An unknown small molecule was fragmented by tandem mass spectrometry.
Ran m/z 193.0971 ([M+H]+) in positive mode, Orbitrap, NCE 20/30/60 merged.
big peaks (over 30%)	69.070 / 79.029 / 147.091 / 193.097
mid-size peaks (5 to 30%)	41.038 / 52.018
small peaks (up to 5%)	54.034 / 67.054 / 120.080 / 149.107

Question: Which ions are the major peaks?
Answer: 149.107 C9H13N2+; 147.091 C9H11N2+; 79.029 C4H3N2+; 69.070 C5H9+; 41.038 C3H5+
Question: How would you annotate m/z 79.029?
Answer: C4H3N2+
Question: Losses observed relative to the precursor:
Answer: CO2 (carbon dioxide) to 149.107; CH2O2 (formic acid (or H2O + CO)) to 147.091
Question: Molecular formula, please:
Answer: C10H12N2O2
Question: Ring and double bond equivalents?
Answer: 6
Question: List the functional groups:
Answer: carboxylic acid; pyrimidine
Question: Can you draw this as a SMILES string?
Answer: c1cnc(C2CCCC2)nc1C(=O)O
Question: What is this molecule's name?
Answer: 2-cyclopentylpyrimidine-4-carboxylic acid
